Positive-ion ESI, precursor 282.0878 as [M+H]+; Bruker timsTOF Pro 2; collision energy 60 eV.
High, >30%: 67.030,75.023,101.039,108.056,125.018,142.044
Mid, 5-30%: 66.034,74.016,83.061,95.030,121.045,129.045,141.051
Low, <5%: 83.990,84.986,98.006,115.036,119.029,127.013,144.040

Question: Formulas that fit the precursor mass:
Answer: C8H17ClN5O2P (-1.1 ppm), C13H13F2N3S (+2.5 ppm), C9H16ClN3O5 (+9.5 ppm); 32 CHNOPSFCl formulas within 10 ppm
Question: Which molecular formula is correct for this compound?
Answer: C13H13F2N3S
Question: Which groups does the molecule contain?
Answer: thioether, benzene ring, pyrimidine, aryl fluoride
Question: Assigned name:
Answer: 2-{[1-(2,6-difluorophenyl)ethyl]sulfanyl}-6-methylpyrimidin-4-amine
Question: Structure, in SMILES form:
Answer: Cc1cc(N)nc(SC(C)c2c(F)cccc2F)n1
